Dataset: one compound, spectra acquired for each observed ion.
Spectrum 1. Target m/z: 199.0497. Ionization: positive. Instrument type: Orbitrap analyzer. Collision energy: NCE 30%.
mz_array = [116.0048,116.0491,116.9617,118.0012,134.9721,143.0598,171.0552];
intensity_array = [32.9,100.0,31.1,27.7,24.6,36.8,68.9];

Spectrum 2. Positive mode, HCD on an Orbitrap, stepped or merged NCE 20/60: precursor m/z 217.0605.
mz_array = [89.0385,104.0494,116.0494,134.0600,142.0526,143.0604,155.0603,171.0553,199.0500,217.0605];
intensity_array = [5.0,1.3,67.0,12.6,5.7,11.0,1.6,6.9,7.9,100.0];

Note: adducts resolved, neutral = 216.0530 from 199.0497 as [M+H-H2O]+, 216.0532 from 217.0605 as [M+H]+.
1. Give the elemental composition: C11H8N2O3
2. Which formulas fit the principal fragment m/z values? from the [M+H]+ precursor, 199.0500 C11H7N2O2+; 171.0553 C10H7N2O+; 143.0604 C9H7N2+; 142.0526 C9H6N2+
3. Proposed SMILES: O=C(O)c1ccc(-c2ccccn2)[nH]c1=O
